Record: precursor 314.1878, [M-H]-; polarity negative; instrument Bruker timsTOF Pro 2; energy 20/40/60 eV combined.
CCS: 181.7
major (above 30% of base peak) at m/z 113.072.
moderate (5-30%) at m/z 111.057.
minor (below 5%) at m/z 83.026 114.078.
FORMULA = C18H25N3O2
SMILES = O=C(CNC(=O)NCC1(Cc2ccccc2)CCC1)NC1CC1
NAME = 2-({[(1-benzylcyclobutyl)methyl]carbamoyl}amino)-N-cyclopropylacetamide
